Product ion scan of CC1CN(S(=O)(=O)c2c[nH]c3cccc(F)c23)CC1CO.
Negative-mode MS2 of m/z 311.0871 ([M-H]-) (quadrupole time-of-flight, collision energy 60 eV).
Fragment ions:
112.0187	208	C8H2N-
113.0265	666
133.0329	999	C5H9O2S-
149.0279	95	C5H9O3S-
CCS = 161.9
